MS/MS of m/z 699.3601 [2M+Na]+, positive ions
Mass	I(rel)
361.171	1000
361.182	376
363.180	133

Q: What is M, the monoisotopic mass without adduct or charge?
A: 338.1855
Q: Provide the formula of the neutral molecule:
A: C18H22N6O
Q: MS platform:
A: Bruker timsTOF Pro 2
Q: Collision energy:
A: 60 eV
Q: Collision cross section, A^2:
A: 271.4
